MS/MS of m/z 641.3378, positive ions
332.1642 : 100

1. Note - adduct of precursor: [2M+Na]+
2. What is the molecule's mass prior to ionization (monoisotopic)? 309.1740
3. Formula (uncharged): C17H24FNO3
4. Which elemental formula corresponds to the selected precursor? C34H48F2N2NaO6+
5. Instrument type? Bruker timsTOF Pro 2
6. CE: 40 eV
7. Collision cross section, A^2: 270.9
